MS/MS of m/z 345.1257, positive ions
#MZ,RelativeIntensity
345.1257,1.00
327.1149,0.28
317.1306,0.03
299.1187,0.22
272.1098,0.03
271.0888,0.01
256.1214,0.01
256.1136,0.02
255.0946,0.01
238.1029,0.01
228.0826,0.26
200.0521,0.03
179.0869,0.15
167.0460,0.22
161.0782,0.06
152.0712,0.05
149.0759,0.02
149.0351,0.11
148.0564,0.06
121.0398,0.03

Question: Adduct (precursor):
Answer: [M+H]+
Question: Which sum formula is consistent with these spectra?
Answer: C18H17FN2O4
Question: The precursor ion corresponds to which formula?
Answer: C18H18FN2O4+
Question: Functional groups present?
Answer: carboxylic acid, amide, benzene ring, pyridine, aryl fluoride
Question: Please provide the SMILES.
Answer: c1(C2(NC(=O)c3ccnc(C(=O)O)c3)CCOCC2)cccc(F)c1
Question: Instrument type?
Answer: Bruker timsTOF Pro 2
Question: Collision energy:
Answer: 20 eV
